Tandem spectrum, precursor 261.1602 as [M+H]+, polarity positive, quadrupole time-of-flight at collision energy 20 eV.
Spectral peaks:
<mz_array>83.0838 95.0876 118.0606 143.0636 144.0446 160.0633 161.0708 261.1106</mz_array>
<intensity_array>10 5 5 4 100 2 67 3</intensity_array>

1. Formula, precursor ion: C15H21N2O2+
2. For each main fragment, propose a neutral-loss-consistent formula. 161.0708 C9H9N2O+; 144.0446 C9H6NO+; 83.0838 C6H11+
3. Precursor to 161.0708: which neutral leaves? C6H12O
4. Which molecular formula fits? C15H20N2O2
5. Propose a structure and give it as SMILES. CCC(C)(CCO)NC(=O)c1cccc2cc[nH]c12
